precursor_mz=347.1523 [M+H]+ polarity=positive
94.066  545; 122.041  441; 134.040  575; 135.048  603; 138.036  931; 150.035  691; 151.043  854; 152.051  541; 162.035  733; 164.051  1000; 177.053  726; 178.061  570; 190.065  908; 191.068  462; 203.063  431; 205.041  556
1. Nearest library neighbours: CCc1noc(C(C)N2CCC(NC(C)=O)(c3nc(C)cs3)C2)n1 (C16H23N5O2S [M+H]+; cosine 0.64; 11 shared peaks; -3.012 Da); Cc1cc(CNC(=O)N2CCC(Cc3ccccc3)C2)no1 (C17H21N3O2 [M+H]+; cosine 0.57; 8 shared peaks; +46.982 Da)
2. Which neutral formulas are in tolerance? C10H25ClFN6O2P (+0.3 ppm), C17H19FN4O3 (+2.6 ppm), C14H21ClF2N6 (-9.8 ppm); 70 CHNOPSFCl formulas within 10 ppm
3. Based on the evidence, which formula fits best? C17H19FN4O3
4. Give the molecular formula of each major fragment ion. 178.061 C8H8N3O2+, 164.051 C9H7FNO+, 162.035 C9H5FNO+, 152.051 C8H7FNO+, 150.035 C8H5FNO+, 138.036 C7H5FNO+, 135.048 C8H6FN+, 134.040 C8H5FN+
5. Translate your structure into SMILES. CC1CN(C(=O)c2cn(CC3(C)COC3)nn2)c2cccc(F)c2O1
6. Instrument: Bruker timsTOF Pro 2
7. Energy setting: 60 eV
8. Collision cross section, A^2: 178.7
